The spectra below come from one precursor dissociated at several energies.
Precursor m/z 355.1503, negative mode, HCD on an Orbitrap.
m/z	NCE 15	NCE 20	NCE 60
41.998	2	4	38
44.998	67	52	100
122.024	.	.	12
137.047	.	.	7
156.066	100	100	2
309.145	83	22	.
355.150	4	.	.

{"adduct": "[M+HCOO]-", "fragments": "309.145 C15H21N2O5-, 156.066 C7H10NO3-, 41.998 CNO-", "formula": "C15H22N2O5", "smiles": "COc1ccc(NC(=O)NCC2(O)CCOCC2)c(OC)c1"}
